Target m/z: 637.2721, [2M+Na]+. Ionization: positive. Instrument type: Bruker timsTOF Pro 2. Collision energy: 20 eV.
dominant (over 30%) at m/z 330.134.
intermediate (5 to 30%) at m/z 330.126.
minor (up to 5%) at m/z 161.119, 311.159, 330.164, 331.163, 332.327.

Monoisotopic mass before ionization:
307.1420
Give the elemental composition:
C16H21NO5
Write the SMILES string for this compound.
O=C(O)C1CC1C(=O)N(CC)Cc1ccc(OC)c(OC)c1
